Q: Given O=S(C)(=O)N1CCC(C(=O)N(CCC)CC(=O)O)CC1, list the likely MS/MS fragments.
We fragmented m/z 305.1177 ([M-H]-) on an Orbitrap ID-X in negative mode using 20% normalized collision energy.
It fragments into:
mz,intensity,formula
63.9620,2,O2S-
78.9855,43,CH3O2S-
93.9964,7,CH4NO2S-
116.0713,43,C5H10NO2-
120.0120,4,C3H6NO2S-
154.1233,2,C9H16NO-
188.0382,13,C7H10NO3S-
261.1273,52,C11H21N2O3S-
305.1173,100,C12H21N2O5S-
